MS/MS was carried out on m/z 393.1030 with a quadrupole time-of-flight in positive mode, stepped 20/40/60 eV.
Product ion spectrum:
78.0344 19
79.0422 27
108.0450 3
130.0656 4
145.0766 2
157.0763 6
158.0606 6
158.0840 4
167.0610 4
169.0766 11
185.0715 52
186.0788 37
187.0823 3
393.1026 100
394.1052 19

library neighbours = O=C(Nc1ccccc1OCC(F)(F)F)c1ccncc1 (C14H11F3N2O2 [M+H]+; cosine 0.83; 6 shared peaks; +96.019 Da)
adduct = [M+H]+
neutral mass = 392.0943
formula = C20H16N4O3S
fragments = 186.0788 C11H10N2O+, 185.0715 C11H9N2O+, 169.0766 C11H9N2+, 79.0422 C5H5N+, 78.0344 C5H4N+
smiles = O=S(=O)(Nc1ccc(Oc2ccccn2)cc1)c1cnn(-c2ccccc2)c1
